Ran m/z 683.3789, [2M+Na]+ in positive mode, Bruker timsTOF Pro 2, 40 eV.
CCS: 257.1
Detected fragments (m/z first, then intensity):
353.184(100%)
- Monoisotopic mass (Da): 330.1943
- Which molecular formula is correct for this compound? C19H26N2O3
- State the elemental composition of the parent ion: C38H52N4NaO6+
- Annotated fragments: 353.184 C19H26N2NaO3+
